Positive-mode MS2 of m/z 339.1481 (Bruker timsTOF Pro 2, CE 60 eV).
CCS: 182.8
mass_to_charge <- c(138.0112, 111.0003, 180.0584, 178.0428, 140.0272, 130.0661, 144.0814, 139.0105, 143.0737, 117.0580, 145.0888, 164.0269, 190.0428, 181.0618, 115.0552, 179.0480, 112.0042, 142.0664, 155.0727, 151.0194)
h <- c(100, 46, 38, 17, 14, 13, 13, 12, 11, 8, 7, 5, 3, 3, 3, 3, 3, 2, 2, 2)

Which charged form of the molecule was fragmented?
[M+H]+
MolecularFormula:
C17H23ClN2O3
Which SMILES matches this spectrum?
C(NC(=O)C1CCN(c2ccccc2Cl)C1)C(C)C(=O)OCC
